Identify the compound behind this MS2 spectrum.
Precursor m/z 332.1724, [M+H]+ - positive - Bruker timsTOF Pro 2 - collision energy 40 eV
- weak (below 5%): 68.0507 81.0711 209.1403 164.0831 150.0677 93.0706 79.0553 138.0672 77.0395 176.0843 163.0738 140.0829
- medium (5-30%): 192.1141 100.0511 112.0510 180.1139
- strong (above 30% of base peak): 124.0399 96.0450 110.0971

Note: [M+H]+ assumed; M = 332.1724 - 1.0073 = 331.1651 Da.
Elemental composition C16H21N5O3 (+2.1 ppm, RDBE 9), picked from 35 formulas within 10 ppm.
What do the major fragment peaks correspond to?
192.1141 C10H14N3O+, loss of C6H8N2O2
124.0399 C6H6NO2+, loss of C10H16N4O
110.0971 C7H12N+, loss of C9H10N4O3
100.0511 C3H6N3O+, loss of C13H16N2O2
96.0450 C5H6NO+, loss of C11H16N4O2
Substructures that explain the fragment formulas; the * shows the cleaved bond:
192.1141 *CCC(C1CC1)C(*)c1n[nH]c(=O)n1C
124.0399 *C(=O)CCc1ccon1
110.0971 *C1C(C2CC2)CCN1*
100.0511 *c1n[nH]c(=O)n1C
Solution: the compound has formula C16H21N5O3 and SMILES Cn1c(C2C(C3CC3)CCN2C(=O)CCc2ccon2)n[nH]c1=O.
